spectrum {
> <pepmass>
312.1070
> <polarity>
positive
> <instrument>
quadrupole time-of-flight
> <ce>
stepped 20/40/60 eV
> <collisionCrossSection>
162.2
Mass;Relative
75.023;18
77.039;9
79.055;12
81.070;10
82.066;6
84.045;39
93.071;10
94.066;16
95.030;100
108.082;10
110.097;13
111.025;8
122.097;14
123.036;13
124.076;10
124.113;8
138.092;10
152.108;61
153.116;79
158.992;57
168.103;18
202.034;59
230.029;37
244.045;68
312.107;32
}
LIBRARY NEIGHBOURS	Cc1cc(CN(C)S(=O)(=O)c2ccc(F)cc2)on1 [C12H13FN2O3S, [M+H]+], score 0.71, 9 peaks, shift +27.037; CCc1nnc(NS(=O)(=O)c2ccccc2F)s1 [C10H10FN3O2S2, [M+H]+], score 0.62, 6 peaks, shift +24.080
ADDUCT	[M+H-H2O]+
FORMULA	C15H20FNO4S
RDBE	6
SMILES	O=S(=O)(c1ccccc1F)N1CCOCC1C1CCCC1O
